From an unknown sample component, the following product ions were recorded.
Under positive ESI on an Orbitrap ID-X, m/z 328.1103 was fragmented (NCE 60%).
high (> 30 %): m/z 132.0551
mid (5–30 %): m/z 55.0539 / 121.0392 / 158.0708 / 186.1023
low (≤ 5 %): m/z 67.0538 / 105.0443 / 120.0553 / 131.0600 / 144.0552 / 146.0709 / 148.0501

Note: [M+H]+ assumed; M = 328.1103 - 1.0073 = 327.1030 Da.
Taking C17H17N3O2S from the 30 candidates at 5 ppm (-3.4 ppm error, RDBE 11).
Proposed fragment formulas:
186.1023 C11H12N3+, loss of C6H6O2S
158.0708 C9H8N3+, loss of C8H10O2S
132.0551 C7H6N3+, loss of C10H12O2S
55.0539 C4H7+, loss of C13H11N3O2S
Annotation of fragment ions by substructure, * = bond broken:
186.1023 *C1CCN(c2cccc(C#N)n2)CC1
The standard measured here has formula C17H17N3O2S and structure N#Cc1cccc(N2CCC(S(=O)(=O)c3ccccc3)CC2)n1.
